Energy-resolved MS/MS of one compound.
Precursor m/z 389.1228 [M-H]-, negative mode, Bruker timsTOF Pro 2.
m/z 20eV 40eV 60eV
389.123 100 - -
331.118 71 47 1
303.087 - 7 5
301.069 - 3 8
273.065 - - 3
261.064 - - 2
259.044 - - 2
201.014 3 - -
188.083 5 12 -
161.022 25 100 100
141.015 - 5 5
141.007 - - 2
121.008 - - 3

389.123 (C19H16F3N4O2-) dominates at low energy and 161.022 (C7H4F3O-) at high energy.
fragments: 331.118 C17H14F3N4-, 161.022 C7H4F3O-
formula: C19H17F3N4O2
smiles: CCn1cnnc1-c1cccc(NC(=O)COc2cccc(C(F)(F)F)c2)c1
name: N-[3-(4-ethyl-4H-1,2,4-triazol-3-yl)phenyl]-2-[3-(trifluoromethyl)phenoxy]acetamide
